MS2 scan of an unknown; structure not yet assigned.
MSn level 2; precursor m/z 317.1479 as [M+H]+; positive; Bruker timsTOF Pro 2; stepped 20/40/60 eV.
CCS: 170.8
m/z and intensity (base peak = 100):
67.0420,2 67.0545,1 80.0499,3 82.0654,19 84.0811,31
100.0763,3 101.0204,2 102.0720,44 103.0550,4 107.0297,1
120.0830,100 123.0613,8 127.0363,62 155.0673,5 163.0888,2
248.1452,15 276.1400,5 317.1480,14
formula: C15H19F3N2O2
name: N-[1-(2,4-difluorophenyl)propyl]-4-fluoro-2-(hydroxymethyl)pyrrolidine-1-carboxamide
smiles: CCC(NC(=O)N1CC(F)CC1CO)c1ccc(F)cc1F
